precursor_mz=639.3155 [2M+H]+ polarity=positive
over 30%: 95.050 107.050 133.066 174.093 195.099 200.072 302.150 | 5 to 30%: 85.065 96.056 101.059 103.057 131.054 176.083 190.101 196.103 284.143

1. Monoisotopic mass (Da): 319.1532
2. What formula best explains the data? C16H21N3O4
3. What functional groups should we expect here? alcohol; benzene ring
4. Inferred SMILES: OCc1cccc(OCc2cn(CC3(O)CCCOC3)nn2)c1
5. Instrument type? Bruker timsTOF Pro 2
6. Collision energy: 60 eV
7. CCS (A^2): 242.6
